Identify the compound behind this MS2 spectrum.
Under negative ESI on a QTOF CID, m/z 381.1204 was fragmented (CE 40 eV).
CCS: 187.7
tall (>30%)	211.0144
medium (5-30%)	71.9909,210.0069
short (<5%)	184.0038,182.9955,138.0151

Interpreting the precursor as [M-H]- gives M = 381.1204 + 1.0073, i.e. 382.1277 Da.
Of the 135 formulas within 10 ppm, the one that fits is C17H20F2N4O2S (+0.5 ppm, RDBE 9).
Fragment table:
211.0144 C9H5F2N2S-, loss of C8H14N2O2
210.0069 C9H4F2N2S-, loss of C8H15N2O2
For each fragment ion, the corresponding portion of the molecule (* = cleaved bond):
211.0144 *Nc1nc(-c2ccc(F)c(F)c2)cs1
210.0069 *Nc1nc(-c2ccc(F)c(F)c2)cs1
Our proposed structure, CC(C)NC(=O)CN(C)CC(=O)Nc1nc(-c2ccc(F)c(F)c2)cs1, matches the formula C17H20F2N4O2S.
